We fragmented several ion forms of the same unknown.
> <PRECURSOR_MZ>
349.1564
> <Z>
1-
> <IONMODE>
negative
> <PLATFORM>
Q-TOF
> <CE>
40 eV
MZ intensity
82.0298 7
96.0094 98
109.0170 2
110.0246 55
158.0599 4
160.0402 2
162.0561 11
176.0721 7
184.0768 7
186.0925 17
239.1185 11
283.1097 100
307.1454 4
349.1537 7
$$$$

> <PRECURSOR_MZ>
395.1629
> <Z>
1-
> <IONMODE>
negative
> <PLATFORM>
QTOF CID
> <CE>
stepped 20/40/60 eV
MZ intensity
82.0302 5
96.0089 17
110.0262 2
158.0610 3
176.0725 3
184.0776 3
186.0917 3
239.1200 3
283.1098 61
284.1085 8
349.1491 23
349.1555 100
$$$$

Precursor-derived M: 350.1637 from 349.1564 as [M-H]-; 350.1647 from 395.1629 as [M+HCOO]-.
FORMULA	C21H22N2O3
FRAGMENTS	from the [M+HCOO]- precursor, 349.1555 C21H21N2O3-; 283.1098 C16H15N2O3-; 184.0776 C12H10NO-; 96.0089 C4H2NO2-; 82.0302 C4H4NO-
SMILES	O=C(CN1C(=O)C2C3C=CC(C3)C2C1=O)Nc1cccc2c1CCCC2
NAME	2-{3,5-dioxo-4-azatricyclo[5.2.1.0,2,6]dec-8-en-4-yl}-N-(5,6,7,8-tetrahydronaphthalen-1-yl)acetamide
